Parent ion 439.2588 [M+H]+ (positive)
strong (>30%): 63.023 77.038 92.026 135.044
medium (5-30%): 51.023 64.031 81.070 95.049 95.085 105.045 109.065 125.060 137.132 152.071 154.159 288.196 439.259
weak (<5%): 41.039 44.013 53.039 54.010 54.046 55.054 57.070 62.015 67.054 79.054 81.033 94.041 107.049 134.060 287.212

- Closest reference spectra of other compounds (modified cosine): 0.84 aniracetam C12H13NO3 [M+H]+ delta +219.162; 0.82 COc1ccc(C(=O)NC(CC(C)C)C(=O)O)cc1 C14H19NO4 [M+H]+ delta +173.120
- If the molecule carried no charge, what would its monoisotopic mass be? 438.2519
- Formula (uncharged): C26H34N2O4
- Which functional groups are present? amide, methoxy, benzene ring
- Which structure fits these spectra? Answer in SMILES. COc1ccc(C(=O)NCC2(C)CC(NC(=O)c3ccc(OC)cc3)CC(C)(C)C2)cc1
- Instrument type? Orbitrap ID-X, MSn scans merged into one pseudo-MS2
- CE: NCE 20/30/40/60 merged
